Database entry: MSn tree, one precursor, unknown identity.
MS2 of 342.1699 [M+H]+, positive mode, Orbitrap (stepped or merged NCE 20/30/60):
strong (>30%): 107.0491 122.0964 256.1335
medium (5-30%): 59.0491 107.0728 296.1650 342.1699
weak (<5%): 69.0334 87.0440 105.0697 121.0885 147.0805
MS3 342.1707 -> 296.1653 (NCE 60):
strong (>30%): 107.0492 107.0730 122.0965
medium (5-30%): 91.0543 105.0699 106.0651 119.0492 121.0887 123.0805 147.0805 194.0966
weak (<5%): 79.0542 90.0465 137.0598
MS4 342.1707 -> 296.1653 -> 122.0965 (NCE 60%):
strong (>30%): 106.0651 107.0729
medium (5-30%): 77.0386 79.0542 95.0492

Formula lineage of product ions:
C20H24NO4+ -(CH2O2)-> C19H22NO2+ -(C11H10O2)-> C8H12N+
formula	C20H23NO4
class	Phenoxyacetic acid derivatives
smiles	Cc1cc(C)cc(NC(=O)Cc2ccc(OC(C)(C)C(=O)O)cc2)c1
name	Efaproxiral
